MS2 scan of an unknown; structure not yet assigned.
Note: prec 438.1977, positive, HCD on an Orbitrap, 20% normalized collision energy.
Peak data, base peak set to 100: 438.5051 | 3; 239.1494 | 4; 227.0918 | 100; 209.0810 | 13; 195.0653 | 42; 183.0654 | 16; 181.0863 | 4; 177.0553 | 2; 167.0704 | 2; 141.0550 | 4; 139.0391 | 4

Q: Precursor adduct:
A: [M+NH4]+
Q: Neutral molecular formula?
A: C18H28O11
Q: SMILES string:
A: O1C=C(C(=O)OC)C2CC(OC)OC(C)C2C1OC1OC(CO)C(O)C(O)C1O
